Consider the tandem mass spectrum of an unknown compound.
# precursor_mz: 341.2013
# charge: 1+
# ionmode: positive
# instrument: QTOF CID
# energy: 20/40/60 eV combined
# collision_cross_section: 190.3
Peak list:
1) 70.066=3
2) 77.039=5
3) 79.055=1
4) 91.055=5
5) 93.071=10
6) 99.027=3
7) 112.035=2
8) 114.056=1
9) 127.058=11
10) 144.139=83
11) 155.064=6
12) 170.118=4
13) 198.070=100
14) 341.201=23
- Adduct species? [M+H]+
- State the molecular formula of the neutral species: C16H28N4O2S
- Translate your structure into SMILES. C1CC(OCC(C)C)CN1C(=O)NCc1nnc(C(C)(C)C)s1
